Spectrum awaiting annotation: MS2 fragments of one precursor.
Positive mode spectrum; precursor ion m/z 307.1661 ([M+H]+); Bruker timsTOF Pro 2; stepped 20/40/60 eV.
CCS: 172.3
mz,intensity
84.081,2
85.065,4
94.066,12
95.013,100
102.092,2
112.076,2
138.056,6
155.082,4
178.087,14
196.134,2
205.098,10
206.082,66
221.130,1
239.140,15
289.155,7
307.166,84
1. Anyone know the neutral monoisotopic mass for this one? 306.1580
2. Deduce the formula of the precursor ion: C16H23N2O4+
3. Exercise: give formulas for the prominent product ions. 239.140 C12H19N2O3+; 206.082 C11H12NO3+; 178.087 C10H12NO2+; 95.013 C5H3O2+; 94.066 C6H8N+
4. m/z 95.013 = C5H3O2+
5. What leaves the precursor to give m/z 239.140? C4H4O
6. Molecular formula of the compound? C16H22N2O4
7. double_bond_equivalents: 7
8. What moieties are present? amide, piperidine, furan
9. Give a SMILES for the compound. O=C(NCC1CCCO1)C1CCCN(C(=O)c2ccco2)C1
